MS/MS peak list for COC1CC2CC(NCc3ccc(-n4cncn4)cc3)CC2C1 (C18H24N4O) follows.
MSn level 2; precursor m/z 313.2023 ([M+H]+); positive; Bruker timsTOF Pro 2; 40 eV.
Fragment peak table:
+++ above 30% of base peak: 158.072 [C9H8N3+] / 104.050 [C7H6N+] / 131.061
++ 5-30%: 77.039 [C6H5+]
+ below 5%: 79.055 [C6H7+]
